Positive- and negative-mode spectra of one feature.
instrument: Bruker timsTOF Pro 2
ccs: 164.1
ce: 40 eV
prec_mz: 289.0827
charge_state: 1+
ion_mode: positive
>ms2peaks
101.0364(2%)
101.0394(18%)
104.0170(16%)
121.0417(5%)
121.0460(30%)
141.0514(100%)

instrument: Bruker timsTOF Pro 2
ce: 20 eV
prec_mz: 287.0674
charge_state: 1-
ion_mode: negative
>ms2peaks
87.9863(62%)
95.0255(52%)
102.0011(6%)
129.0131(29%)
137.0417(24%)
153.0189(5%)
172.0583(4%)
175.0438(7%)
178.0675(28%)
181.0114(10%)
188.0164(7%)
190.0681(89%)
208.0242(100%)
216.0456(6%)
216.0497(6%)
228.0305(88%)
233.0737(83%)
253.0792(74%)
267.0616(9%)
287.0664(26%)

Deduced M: 288.0754 from 289.0827 as [M+H]+; 288.0747 from 287.0674 as [M-H]-.
{"formula": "C12H14F2N2O2S", "fragments": "from the [M-H]- precursor, 228.0305 C10H8F2NOS-, 208.0242 C10H7FNOS-, 178.0675 C10H9FNO-, 129.0131 C4H5N2OS-, 87.9863 C2H2NOS-", "smiles": "CC(NC(=O)CSCC(N)=O)c1ccc(F)cc1F", "name": "2-[(carbamoylmethyl)sulfanyl]-N-[1-(2,4-difluorophenyl)ethyl]acetamide"}
